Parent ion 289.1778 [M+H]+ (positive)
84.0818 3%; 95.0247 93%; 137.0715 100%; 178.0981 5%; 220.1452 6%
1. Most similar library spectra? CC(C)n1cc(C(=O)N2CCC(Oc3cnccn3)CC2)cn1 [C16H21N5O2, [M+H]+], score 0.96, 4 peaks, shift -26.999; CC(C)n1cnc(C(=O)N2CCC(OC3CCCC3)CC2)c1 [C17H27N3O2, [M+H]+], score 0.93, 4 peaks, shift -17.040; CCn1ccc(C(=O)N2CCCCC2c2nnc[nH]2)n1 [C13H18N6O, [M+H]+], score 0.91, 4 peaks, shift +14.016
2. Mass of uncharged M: 288.1699
3. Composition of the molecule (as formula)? C14H20N6O
4. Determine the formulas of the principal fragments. 220.1452 C12H18N3O+, 178.0981 C9H12N3O+, 137.0715 C7H9N2O+, 95.0247 C4H3N2O+
5. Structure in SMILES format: n1(C2CCCN(C(=O)c3ccn(C(C)C)n3)C2)cncn1
6. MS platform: Bruker timsTOF Pro 2
7. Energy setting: 40 eV
8. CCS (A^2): 169.4
